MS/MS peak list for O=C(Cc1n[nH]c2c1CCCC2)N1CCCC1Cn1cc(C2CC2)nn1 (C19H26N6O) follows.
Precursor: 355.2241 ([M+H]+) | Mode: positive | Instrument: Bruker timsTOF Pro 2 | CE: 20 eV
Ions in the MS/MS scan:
| m/z | rel. int. | ion |
|---|---|---|
| 84.0815 | 2 | C5H10N+ |
| 148.1131 | 3 |  |
| 163.0876 | 7 | C9H11N2O+ |
| 165.1399 | 16 |  |
| 193.1458 | 3 | C10H17N4+ |
| 244.1455 | 4 | C14H18N3O+ |
| 246.1612 | 100 | C14H20N3O+ |
| 299.1877 | 3 |  |
| 309.2079 | 7 |  |
| 327.2189 | 25 |  |
| 355.2249 | 27 | C19H27N6O+ |
